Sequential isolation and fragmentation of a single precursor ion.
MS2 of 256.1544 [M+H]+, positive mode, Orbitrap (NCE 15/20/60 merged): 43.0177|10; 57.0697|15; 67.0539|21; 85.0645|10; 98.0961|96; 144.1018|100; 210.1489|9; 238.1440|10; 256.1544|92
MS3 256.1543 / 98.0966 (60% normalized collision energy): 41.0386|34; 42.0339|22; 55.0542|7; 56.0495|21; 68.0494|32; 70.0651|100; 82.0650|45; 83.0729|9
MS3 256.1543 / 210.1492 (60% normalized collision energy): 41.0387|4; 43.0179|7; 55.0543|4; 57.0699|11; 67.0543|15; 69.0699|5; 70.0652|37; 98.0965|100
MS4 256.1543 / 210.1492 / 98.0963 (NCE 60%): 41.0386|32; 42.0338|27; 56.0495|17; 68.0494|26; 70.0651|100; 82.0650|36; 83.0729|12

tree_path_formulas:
C13H22NO4+, minus C7H10O4 gives C6H12N+
C13H22NO4+, minus CH2O2 gives C12H20NO2+, minus C6H8O2 gives C6H12N+
Empirical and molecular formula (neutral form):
C13H21NO4
Compound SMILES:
C1CCC(C)C(C(=O)O)N1C(=O)C1CCCOC1
